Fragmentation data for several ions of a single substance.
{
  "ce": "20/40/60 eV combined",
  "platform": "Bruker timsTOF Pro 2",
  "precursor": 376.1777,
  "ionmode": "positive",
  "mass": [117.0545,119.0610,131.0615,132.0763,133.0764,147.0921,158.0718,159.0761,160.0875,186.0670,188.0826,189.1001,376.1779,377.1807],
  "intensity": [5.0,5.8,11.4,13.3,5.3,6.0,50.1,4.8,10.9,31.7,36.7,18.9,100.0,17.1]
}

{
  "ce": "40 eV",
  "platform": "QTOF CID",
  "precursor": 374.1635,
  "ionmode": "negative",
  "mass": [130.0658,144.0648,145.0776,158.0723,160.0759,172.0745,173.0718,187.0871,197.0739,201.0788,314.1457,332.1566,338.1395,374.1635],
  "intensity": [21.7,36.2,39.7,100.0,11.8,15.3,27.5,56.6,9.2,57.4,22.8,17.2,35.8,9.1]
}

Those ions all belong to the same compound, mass 375.1704 from 376.1777 as [M+H]+; 375.1708 from 374.1635 as [M-H]-.
1. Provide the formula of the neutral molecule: C21H21N5O2
2. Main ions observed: from the [M-H]- precursor, 338.1395 C21H16N5-; 201.0788 C10H9N4O-; 187.0871 C11H11N2O-; 158.0723 C9H8N3-; 145.0776 C9H9N2-
3. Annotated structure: CC(=O)Nc1cccc2c1CCN(C(=O)c1cncc(-c3cnn(C)c3)c1)C2
